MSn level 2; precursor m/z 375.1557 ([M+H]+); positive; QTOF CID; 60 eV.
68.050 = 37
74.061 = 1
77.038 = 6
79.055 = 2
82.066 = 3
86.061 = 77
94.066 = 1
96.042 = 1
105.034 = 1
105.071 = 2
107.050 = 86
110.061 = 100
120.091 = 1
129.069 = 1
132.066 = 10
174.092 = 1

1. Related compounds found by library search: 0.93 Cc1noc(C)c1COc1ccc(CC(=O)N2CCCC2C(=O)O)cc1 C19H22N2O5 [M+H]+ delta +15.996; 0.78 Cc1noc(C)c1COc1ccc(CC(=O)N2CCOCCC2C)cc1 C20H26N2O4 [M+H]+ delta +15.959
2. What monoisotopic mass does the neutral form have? 374.1478
3. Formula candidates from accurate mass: C19H22N2O6 (+1.7 ppm), C12H25ClF2N6OS (+4.6 ppm), C18H23N4O3P (-6.3 ppm); 104 CHNOPSFCl formulas within 10 ppm
4. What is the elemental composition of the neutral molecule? C19H22N2O6
5. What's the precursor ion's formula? C19H23N2O6+
6. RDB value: 10
7. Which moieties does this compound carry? carboxylic acid, amide, benzene ring, morpholine
8. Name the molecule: 4-(2-{4-[(3,5-dimethyl-1,2-oxazol-4-yl)methoxy]phenyl}acetyl)morpholine-2-carboxylic acid
9. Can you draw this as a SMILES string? Cc1noc(C)c1COc1ccc(CC(=O)N2CCOC(C(=O)O)C2)cc1
